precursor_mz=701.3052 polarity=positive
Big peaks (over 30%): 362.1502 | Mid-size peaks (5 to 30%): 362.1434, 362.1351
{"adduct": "[2M+Na]+", "neutral_mass": "339.1583", "formula": "C19H21N3O3", "instrument": "Bruker timsTOF Pro 2", "collision_energy": "20 eV", "ccs": "269.8"}
